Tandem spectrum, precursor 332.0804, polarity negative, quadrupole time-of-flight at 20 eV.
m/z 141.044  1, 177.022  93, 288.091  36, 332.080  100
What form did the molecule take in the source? [M-H]-. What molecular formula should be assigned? C16H16ClN3O3. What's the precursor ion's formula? C16H15ClN3O3-. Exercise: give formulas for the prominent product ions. 288.091 C15H15ClN3O-, 177.022 C9H6ClN2-. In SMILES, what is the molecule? CC1(C(=O)O)CCN(C(=O)c2ccn(-c3cccc(Cl)c3)n2)C1. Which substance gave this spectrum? 1-[1-(3-chlorophenyl)-1H-pyrazole-3-carbonyl]-3-methylpyrrolidine-3-carboxylic acid.
